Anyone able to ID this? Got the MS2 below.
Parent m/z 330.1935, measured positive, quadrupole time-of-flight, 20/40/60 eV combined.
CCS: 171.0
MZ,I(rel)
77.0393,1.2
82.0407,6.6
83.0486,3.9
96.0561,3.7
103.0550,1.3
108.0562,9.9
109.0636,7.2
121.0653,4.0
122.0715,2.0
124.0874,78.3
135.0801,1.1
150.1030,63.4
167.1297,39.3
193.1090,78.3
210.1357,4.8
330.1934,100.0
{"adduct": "[M+H]+", "formula": "C17H23N5O2", "smiles": "CC(NC(=O)NC(C)c1nnc2n1CCCC2)c1cccc(O)c1"}
